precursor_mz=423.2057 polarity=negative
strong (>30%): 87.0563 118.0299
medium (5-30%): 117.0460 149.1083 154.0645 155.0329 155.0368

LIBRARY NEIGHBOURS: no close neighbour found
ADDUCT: [M+HCOO]-
NEUTRAL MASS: 378.2056
FORMULA: C22H26N4O2
SMILES: CCNC(=O)NCc1ccc(NC(=O)Cc2cn(CC)c3ccccc23)cc1
INSTRUMENT: Bruker timsTOF Pro 2
COLLISION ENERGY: 60 eV
CCS: 281.0
